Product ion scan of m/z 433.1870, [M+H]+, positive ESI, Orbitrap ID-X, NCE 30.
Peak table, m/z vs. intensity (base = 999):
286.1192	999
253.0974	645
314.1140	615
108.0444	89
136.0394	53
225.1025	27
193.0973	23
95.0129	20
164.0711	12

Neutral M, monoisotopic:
432.1798
Which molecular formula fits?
C24H24N4O4
Which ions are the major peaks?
314.1140 C16H16N3O4+; 286.1192 C15H16N3O3+; 253.0974 C15H13N2O2+
How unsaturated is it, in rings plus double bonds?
15
Please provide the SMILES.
O=C(c1ccco1)N1CCN(C(=O)c2cccn2CC(=O)N2CCc3ccccc32)CC1
